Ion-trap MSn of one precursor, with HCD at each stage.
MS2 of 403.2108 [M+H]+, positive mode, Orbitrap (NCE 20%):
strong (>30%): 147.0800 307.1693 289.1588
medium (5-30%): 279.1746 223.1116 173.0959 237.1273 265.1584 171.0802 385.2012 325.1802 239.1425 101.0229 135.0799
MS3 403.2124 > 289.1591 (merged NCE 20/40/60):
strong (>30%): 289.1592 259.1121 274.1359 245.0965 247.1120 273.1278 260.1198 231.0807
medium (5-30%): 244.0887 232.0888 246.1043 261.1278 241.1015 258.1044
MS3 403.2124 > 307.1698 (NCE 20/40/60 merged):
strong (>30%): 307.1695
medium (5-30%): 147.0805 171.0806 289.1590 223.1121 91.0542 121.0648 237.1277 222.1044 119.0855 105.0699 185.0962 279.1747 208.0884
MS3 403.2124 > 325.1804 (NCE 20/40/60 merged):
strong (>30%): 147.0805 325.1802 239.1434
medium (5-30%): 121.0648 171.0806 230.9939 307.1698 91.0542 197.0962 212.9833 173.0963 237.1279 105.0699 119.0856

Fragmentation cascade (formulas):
C23H31O6+ -(C2H10O5)-> C21H21O+
C23H31O6+ -(C2H8O4)-> C21H23O2+
C23H31O6+ -(C2H6O3)-> C21H25O3+
What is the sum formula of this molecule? C23H30O6
Chemical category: Pregnane steroids
What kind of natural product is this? Terpenoids / Steroids
Elucidated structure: CC(=O)OCC(=O)C1(O)CCC2C3CCC4=CC(=O)C=CC4(C)C3C(O)CC21C
Give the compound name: prednisolone acetate
Organisms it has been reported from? Rehmannia glutinosa
